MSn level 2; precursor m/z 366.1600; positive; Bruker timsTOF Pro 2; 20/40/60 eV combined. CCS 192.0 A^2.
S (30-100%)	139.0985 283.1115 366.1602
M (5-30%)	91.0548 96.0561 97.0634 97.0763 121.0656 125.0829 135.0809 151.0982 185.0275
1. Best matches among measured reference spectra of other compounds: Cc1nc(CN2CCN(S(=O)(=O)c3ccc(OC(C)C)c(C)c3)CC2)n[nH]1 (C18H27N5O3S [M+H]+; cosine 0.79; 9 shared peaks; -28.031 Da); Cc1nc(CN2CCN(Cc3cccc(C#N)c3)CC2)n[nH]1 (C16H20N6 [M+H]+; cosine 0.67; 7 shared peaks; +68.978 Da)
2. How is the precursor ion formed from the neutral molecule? [M+H]+
3. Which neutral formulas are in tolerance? C16H23N5O3S (+1.5 ppm), C13H22ClF2N7O (-4.2 ppm), C14H20FN9S (-5.3 ppm), C9H26ClFN7O3P (+5.5 ppm), C10H23ClF3N7O2 (-7.3 ppm); 71 CHNOPSFCl formulas within 10 ppm
4. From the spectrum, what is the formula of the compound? C16H23N5O3S
5. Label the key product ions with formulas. 283.1115 C13H19N2O3S+, 139.0985 C6H11N4+, 125.0829 C5H9N4+, 97.0763 C5H9N2+, 96.0561 C4H6N3+
6. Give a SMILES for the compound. O=S(=O)(c1ccc(OC)c(C)c1)N1CCN(Cc2n[nH]c(C)n2)CC1
7. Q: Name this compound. 1-(4-methoxy-3-methylbenzenesulfonyl)-4-[(5-methyl-1H-1,2,4-triazol-3-yl)methyl]piperazine
